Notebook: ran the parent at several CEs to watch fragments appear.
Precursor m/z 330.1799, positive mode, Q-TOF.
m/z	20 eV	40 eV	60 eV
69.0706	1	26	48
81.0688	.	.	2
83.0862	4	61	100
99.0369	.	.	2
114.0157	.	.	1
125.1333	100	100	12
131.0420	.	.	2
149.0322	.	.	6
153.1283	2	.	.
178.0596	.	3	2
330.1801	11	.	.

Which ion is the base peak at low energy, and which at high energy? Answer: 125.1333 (C9H17+) and 83.0862 (C6H11+), respectively.
- State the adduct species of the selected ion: [M+H]+
- Which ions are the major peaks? 125.1333 C9H17+, 83.0862 C6H11+, 69.0706 C5H9+
- Elemental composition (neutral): C16H22F3N3O
- Deduced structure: CC1CCC(C)(C(=O)NCc2nccc(C(F)(F)F)n2)C1(C)C
- Can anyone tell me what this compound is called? (1R,3S)-1,2,2,3-tetramethyl-N-{[4-(trifluoromethyl)pyrimidin-2-yl]methyl}cyclopentane-1-carboxamide
